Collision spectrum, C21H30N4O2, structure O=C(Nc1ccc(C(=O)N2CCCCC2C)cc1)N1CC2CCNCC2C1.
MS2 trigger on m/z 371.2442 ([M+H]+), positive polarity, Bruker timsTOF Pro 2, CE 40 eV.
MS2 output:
M [5–30 %]: 82.065 [C5H8N+] 94.065 [C6H8N+] 272.139 [C15H18N3O2+]
S [> 30 %]: 120.045 [C7H6NO+] 146.024 [C8H4NO2+] 153.103 [C8H13N2O+] 219.150 [C13H19N2O+] 245.129 [C14H17N2O2+]
Collision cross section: 188.8
